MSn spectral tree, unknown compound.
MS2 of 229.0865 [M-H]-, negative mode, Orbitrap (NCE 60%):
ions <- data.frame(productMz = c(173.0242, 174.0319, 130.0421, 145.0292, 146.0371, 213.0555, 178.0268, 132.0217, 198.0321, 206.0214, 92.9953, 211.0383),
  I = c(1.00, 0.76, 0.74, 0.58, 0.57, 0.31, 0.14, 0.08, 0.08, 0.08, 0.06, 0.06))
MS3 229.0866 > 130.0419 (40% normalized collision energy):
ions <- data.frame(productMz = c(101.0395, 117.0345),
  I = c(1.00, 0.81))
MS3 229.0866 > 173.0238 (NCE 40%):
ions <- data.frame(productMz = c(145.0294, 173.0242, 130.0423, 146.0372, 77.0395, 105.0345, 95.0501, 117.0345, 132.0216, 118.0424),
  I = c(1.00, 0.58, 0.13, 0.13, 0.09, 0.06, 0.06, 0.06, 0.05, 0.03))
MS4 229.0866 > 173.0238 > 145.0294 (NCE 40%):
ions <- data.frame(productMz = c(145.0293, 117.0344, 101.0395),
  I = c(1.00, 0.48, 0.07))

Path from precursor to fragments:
C14H13O3- -(C5H7O2)-> C9H6O-
C14H13O3- -(C4H8)-> C10H5O3- -(CO)-> C9H5O2-
FORMULA: C14H14O3
CLASS: Phenylpropanoids and polyketides > Coumarins and derivatives > Hydroxycoumarins
SMILES: CC(C)=CCc1cc2ccc(=O)oc2cc1O
NAME: Demethylsuberosin
